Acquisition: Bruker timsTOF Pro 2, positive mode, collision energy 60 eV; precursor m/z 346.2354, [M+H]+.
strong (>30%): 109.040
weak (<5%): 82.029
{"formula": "C17H27N7O", "smiles": "CCC(CC)n1ncc(C(=O)N2CCC(c3nnc(N)[nH]3)CC2)c1C"}
